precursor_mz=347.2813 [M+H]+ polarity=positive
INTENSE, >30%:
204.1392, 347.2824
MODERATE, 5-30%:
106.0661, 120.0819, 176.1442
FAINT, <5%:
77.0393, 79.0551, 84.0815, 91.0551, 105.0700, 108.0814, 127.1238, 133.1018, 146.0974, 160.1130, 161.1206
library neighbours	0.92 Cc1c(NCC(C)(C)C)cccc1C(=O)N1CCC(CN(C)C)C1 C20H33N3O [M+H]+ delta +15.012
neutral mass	346.2733
formula	C20H34N4O
smiles	Cc1c(NCC(C)(C)C)cccc1C(=O)NCC1CN(C)CCN1C
instrument	Bruker timsTOF Pro 2
collision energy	20/40/60 eV combined
ccs	197.0
